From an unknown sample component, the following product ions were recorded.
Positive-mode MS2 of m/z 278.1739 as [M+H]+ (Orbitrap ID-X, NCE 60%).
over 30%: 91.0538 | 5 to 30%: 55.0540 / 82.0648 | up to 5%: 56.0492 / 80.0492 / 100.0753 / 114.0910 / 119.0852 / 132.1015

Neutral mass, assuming [M+H]+: 278.1739 - 1.0073 = 277.1666 Da.
6 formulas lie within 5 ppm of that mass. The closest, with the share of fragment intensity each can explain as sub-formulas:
C10H24N5O2P -0.5 ppm, 27%
C9H20FN7O2 +1.3 ppm, 27%
C16H23NO3 -4.2 ppm, 100%
C16H23NO3 accounts for the largest share of fragment intensity and is selected (-4.2 ppm, RDBE 6).
Fragment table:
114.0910 C6H12NO+, loss of C10H12O2
100.0753 C5H10NO+, loss of C11H14O2
91.0538 C7H7+, loss of C9H17NO3; benzyl/tropylium
82.0648 C5H8N+, loss of C11H16O3
55.0540 C4H7+, loss of C12H17NO3
Record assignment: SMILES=CCC(C(=O)N1CC(OC)CC1CO)c1ccccc1; formula=C16H23NO3
